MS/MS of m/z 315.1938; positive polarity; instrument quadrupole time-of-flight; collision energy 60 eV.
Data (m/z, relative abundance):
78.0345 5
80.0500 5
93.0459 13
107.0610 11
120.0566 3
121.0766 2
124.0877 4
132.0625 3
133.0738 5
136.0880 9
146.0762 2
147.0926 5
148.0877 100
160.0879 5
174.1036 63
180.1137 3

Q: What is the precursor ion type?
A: [M+H]+
Q: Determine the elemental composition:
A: C16H22N6O
Q: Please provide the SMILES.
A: COC1CC(c2nc(C3CC3)n[nH]2)N(c2ncc(C)c(C)n2)C1
